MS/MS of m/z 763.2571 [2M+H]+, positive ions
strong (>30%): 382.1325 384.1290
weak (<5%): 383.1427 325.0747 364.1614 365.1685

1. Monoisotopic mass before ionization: 381.1244
2. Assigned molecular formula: C21H20ClN3O2
3. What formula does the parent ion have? C42H41Cl2N6O4+
4. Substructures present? amide; benzene ring; indole; aryl chloride
5. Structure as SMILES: Cn1cc(CC(=O)Nc2ccc(Cl)c(C(=O)NC3CC3)c2)c2ccccc21
6. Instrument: Bruker timsTOF Pro 2
7. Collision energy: 20 eV
8. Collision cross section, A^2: 259.0
